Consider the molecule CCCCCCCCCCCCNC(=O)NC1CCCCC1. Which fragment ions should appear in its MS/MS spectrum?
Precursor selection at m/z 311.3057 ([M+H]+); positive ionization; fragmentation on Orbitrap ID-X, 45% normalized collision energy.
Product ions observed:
57.0698:100 229.2281:95 71.0854:52 83.0854:44 55.0541:39 186.2219:38 61.0395:34 100.1119:32 85.1010:19 43.0541:19 41.0385:11
